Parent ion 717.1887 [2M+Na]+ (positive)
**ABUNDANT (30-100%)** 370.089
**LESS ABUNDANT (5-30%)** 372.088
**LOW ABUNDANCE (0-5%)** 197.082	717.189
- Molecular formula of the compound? C18H18FNO3S
- Which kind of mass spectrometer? Bruker timsTOF Pro 2
- Energy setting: 20/40/60 eV combined
- CCS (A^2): 258.6
